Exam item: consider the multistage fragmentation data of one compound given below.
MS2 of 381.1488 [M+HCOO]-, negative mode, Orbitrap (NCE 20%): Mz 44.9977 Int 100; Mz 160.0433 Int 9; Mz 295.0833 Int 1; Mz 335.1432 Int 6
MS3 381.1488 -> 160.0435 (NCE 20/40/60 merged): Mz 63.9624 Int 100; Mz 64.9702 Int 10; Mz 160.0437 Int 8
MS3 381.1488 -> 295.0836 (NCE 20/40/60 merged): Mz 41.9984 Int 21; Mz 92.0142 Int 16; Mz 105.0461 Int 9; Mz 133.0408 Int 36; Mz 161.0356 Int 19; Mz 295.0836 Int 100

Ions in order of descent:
C18H25N2O5S- -(C12H15NO3)-> C6H10NO2S-
Formula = C17H24N2O3S
Smiles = CC(C)c1ccccc1CNC(=O)N1CC2CCS(=O)(=O)C2C1
